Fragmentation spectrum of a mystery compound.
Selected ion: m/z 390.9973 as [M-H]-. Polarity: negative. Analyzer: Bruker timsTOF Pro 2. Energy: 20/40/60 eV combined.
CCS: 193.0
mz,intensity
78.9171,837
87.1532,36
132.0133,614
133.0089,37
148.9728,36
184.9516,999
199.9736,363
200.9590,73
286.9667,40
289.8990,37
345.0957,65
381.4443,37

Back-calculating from [M-H]-, 390.9973 + 1.0073 yields a neutral mass of 392.0046 Da.
Allowing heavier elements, C13H17BrN2O5S fits at +1.1 ppm (RDBE 6).
Major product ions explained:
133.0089 C3H5N2O2S-, loss of C10H11BrO3
132.0133 C4H6NO2S-, loss of C9H10BrNO3
Substructures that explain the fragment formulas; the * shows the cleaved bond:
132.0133 *NC1CS(=O)(=O)CC1*
With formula C13H17BrN2O5S, the structure that explains the spectrum is C1(OC)CS(=O)(=O)CC1NC(=O)Nc1ccc(OC)cc1Br.
